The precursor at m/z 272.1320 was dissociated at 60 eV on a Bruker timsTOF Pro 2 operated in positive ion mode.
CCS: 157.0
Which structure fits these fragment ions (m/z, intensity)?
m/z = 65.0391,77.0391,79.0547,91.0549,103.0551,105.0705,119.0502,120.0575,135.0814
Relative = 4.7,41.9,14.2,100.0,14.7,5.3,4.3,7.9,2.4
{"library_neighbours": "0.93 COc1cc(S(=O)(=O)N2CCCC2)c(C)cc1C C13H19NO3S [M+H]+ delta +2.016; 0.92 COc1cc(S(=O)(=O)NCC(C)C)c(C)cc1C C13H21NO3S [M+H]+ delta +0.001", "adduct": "[M+H]+", "formula": "C13H21NO3S", "precursor_ion": "C13H22NO3S+", "fragments": "103.0551 C8H7+; 91.0549 C7H7+; 77.0391 C6H5+", "rdbe": "4", "smiles": "CCN(CC)S(=O)(=O)c1cc(OC)c(C)cc1C", "name": "N,N-diethyl-5-methoxy-2,4-dimethylbenzene-1-sulfonamide"}
